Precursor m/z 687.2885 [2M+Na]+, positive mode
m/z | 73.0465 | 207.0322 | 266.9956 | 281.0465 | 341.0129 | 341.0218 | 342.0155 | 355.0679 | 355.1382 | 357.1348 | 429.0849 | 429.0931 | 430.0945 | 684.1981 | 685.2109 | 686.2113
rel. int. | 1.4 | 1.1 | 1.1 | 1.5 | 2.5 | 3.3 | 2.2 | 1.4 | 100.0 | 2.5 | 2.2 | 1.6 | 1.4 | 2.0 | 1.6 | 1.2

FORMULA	C16H20N4O4
FRAGMENTS	355.1382 C16H20N4NaO4+
INSTRUMENT	Bruker timsTOF Pro 2
COLLISION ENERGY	stepped 20/40/60 eV
CCS	239.7
